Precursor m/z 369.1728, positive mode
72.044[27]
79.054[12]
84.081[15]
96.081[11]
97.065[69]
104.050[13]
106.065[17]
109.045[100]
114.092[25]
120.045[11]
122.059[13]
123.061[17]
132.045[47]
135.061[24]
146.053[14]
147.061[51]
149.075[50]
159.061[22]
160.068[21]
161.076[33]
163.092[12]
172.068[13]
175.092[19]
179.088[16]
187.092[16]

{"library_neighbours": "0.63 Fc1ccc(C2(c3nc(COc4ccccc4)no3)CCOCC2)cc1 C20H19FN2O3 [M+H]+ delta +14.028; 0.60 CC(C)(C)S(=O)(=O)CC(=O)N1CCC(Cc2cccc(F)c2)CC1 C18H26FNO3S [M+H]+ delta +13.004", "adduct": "[M+H]+", "formula": "C20H21FN4O2", "precursor_ion": "C20H22FN4O2+", "rdbe": "12", "groups": "amide; benzene ring; aryl fluoride", "smiles": "C(NC(=O)Cn1nnc2ccccc21)C1(c2cccc(F)c2)CCOCC1", "instrument": "Bruker timsTOF Pro 2", "collision_energy": "40 eV", "ccs": "184.9"}
